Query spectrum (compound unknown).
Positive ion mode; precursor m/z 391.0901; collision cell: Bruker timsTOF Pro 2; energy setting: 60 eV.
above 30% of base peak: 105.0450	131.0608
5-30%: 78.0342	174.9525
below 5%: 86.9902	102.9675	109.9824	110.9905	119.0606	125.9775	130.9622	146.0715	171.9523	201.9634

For [M+H]+ the neutral molecule weighs 391.0901 - 1.0073 = 390.0828.
We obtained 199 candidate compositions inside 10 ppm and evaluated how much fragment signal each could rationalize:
C14H19FN4O4S2 -0.9 ppm, 100%
C15H18ClF2N4O2P +1.1 ppm, 99%
C17H18N4O3S2 +2.0 ppm, 100%
Candidate C17H18N4O3S2 preferred (+2.0 ppm, RDBE 11); candidates such as C14H19FN4O4S2 achieve the same coverage only with more heteroatom kinds.
So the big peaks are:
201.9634 C6H4NO3S2+, loss of C11H15N3
174.9525 C5H3O3S2+, loss of C12H16N4
131.0608 C8H7N2+, loss of C9H12N2O3S2
Substructure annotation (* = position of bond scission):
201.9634 *CNC(=O)c1sccc1S(*)(=O)=O
174.9525 *C(=O)c1sccc1S(*)(=O)=O
131.0608 *Cc1cn2ccccc2n1
We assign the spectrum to N-({imidazo[1,2-a]pyridin-2-yl}methyl)-3-(pyrrolidine-1-sulfonyl)thiophene-2-carboxamide, formula C17H18N4O3S2, SMILES O=C(NCc1cn2ccccc2n1)c1sccc1S(=O)(=O)N1CCCC1.
